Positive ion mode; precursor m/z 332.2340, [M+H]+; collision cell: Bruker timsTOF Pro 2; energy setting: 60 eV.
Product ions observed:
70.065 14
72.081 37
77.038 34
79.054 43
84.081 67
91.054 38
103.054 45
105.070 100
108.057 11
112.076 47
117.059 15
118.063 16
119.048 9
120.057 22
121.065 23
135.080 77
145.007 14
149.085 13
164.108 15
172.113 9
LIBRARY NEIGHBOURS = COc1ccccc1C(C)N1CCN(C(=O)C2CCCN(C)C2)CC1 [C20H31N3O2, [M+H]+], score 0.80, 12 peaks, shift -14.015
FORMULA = C19H29N3O2
FRAGMENTS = 135.080 C9H11O+; 112.076 C6H10NO+; 105.070 C8H9+; 103.054 C8H7+; 84.081 C5H10N+
DIAGNOSTIC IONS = 91.054 = benzyl/tropylium, 84.081 = tetrahydropyridinium (piperidine type), 77.038 = phenyl
SMILES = O=C1CCC(NCC(c2ccccc2OC)N2CCCC2)CN1C
